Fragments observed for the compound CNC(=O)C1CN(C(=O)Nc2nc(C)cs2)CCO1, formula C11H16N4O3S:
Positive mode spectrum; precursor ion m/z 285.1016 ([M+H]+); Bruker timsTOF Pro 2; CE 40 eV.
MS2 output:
141.012 100 C5H5N2OS+
86.060 29 C4H8NO+
145.097 24 C6H13N2O2+
114.001 8
116.071 6 C5H10NO2+
73.011 3
114.055 2 C5H8NO2+
Ion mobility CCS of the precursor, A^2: 158.9
